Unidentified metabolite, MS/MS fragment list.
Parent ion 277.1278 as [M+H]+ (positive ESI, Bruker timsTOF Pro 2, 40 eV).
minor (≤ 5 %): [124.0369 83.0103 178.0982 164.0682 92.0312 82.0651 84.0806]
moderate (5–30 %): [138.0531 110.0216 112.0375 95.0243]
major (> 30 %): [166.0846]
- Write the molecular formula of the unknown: C11H15F3N4O
- Can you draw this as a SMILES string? O=C(NC1CCCN(CC(F)(F)F)C1)c1cc[nH]n1
